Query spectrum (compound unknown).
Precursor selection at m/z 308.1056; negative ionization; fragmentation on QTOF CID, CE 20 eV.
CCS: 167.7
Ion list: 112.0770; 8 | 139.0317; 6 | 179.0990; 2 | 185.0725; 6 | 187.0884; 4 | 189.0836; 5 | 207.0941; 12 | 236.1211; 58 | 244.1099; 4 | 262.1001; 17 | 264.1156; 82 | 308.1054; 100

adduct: [M-H]-
precursor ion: C14H15FN3O4-
formula: C14H16FN3O4
groups: carboxylic acid, amide, pyridine, piperidine, aryl fluoride
smiles: CNC(=O)C1CCC(C(=O)O)N(C(=O)c2ccc(F)cn2)C1
name: (2S,5S)-1-(5-fluoropyridine-2-carbonyl)-5-(methylcarbamoyl)piperidine-2-carboxylic acid
